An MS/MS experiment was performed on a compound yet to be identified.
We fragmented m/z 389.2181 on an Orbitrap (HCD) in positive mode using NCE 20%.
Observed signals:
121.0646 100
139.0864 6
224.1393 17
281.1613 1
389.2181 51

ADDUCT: [M+H]+
NEUTRAL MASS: 388.2111
PRECURSOR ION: C20H29N4O4+
FRAGMENTS: 224.1393 C11H18N3O2+, 139.0864 C7H11N2O+, 121.0646 C8H9O+
DIAGNOSTIC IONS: 121.0646 = methoxybenzyl
FORMULA: C20H28N4O4
RDBE: 9
GROUPS: amide, methoxy, secondary amine, tertiary amine, carbamate, benzene ring, piperidine
SMILES: COc1ccc(CNC(=O)CN2CCC(N3C(=O)OC4CNCC43)CC2)cc1
